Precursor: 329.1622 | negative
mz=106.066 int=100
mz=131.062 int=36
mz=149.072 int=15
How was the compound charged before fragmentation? [M-H]-. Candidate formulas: C17H22N4O3 (+0.9 ppm), C11H24F2N4O5 (-6.1 ppm), C13H28ClFN2O4 (-8.1 ppm); 40 CHNOPSFCl formulas within 10 ppm. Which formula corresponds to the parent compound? C17H22N4O3. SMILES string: CCCc1noc(CCCC(=O)Nc2ccc(C(N)=O)c(C)c2)n1. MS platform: Bruker timsTOF Pro 2. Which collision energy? 60 eV. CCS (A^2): 194.3.
